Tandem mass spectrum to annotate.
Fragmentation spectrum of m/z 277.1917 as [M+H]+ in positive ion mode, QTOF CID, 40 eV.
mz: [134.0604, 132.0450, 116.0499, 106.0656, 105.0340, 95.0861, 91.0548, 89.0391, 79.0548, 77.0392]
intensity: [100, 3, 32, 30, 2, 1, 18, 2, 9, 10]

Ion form [M+H]+; neutral M computed as 277.1917 - 1.0073 = 276.1844.
8 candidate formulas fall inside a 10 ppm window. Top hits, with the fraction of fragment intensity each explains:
C9H24N8S -0.1 ppm, 5%
C16H24N2O2 +2.3 ppm, 100%
C14H29O3P -3.6 ppm, 1%
C9H21FN8O +7.9 ppm, 5%
Fragment-based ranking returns C16H24N2O2; error = +2.3 ppm, RDBE = 6.
Assign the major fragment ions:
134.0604 C8H8NO+, loss of C8H17NO
116.0499 C8H6N+, loss of C8H19NO2
106.0656 C7H8N+, loss of C9H17NO2
91.0548 C7H7+, loss of C9H18N2O2
77.0392 C6H5+, loss of C10H20N2O2; phenyl
Our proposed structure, CNc1ccccc1C(=O)NC1CC(C)(OC)C1(C)C, matches the formula C16H24N2O2.
